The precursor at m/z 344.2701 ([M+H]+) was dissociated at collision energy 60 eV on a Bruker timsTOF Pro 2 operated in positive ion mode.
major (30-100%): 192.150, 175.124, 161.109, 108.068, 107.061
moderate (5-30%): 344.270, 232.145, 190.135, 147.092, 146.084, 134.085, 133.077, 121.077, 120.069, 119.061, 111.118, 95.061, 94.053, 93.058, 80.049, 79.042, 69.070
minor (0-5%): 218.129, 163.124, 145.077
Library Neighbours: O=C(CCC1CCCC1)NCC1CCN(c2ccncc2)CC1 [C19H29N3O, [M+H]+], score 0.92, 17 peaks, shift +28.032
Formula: C21H33N3O
Groups: amide; pyridine; piperidine
Smiles: CC1(C)CCCCC1CC(=O)NCC1CCN(c2ccncc2)CC1
